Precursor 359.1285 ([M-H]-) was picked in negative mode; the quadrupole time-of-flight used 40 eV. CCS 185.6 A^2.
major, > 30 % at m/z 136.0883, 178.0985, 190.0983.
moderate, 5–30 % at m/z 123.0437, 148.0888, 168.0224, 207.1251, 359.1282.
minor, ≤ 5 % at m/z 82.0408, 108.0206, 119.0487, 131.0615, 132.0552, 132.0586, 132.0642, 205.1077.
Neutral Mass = 360.1353
Formula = C18H21ClN4O2
Smiles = CC(=O)Nc1c[nH]nc1C1CCCN(C(=O)c2ccc(C)c(Cl)c2)C1
Name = N-{3-[1-(3-chloro-4-methylbenzoyl)piperidin-3-yl]-1H-pyrazol-4-yl}acetamide
